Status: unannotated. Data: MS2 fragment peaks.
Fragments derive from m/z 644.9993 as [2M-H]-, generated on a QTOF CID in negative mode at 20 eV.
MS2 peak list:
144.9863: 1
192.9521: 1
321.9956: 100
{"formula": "C11H11ClFNO5S", "smiles": "O=C(O)C1COCCN1S(=O)(=O)c1ccc(F)c(Cl)c1", "name": "4-(3-chloro-4-fluorobenzenesulfonyl)morpholine-3-carboxylic acid"}
